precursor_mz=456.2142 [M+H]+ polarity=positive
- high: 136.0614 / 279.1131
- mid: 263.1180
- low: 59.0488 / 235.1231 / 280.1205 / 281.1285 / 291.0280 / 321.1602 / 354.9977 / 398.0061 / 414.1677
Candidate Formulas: C25H25N7O2 (-0.1 ppm), C13H32ClF2N7O6 (-0.3 ppm), C22H34NO7P (-0.8 ppm), C16H31ClFN7O5 (+2.2 ppm), C19H31Cl2N9 (-2.2 ppm); 78 CHNOPSFCl formulas within 5 ppm
Formula: C25H25N7O2
Fragments: 414.1677 C22H20N7O2+; 321.1602 C20H21N2O2+; 279.1131 C17H15N2O2+; 263.1180 C17H15N2O+; 235.1231 C16H15N2+; 136.0614 C5H6N5+
Neutral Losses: C3H6 (propene) to 414.1677
Rdbe: 17
Groups: nitrile; benzene ring; pyridine; pyrimidine
Smiles: CC(Nc1ncnc(N)c1C#N)c1cc2cccc(-c3ccc(=O)n(C)c3)c2c(=O)n1C(C)C
Instrument: Orbitrap ID-X
Collision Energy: NCE 45
